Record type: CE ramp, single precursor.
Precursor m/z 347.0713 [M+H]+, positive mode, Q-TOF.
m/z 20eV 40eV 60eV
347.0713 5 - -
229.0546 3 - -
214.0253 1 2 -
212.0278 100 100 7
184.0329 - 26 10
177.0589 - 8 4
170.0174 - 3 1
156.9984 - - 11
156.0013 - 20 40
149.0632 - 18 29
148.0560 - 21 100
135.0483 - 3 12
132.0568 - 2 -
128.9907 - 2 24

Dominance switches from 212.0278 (C10H8ClFNO+) to 148.0560 (C9H7FN+) across the collision energy range.
Q: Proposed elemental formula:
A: C16H12ClFN4O2
Q: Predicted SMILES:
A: N#Cc1c[nH]c(C(=O)NC2CC(=O)N(c3ccc(Cl)c(F)c3)C2)c1
Q: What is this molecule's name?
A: N-[1-(4-chloro-3-fluorophenyl)-5-oxopyrrolidin-3-yl]-4-cyano-1H-pyrrole-2-carboxamide
